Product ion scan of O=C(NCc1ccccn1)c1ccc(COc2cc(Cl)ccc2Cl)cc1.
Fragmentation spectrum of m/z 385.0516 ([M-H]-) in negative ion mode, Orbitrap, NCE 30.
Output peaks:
strong (>30%): 160.9557
medium (5-30%): 223.0861 224.0943 349.0746
weak (<5%): 41.9980
